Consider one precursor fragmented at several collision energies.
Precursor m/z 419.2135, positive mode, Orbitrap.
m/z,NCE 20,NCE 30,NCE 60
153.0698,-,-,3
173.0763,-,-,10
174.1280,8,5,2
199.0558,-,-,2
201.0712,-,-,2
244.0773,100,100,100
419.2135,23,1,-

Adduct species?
[M+H]+
Interpreted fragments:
244.0773 C14H11FNO2+, 173.0763 C12H10F+
Give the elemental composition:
C26H27FN2O2
So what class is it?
Benzenoids > Benzene and substituted derivatives > Diphenylethers
Structure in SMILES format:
Cc1cc(C)cc(C2CCCN2Cc2ccc(Oc3ccc(C(N)=O)cc3F)cc2)c1
Compound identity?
Aticaprant
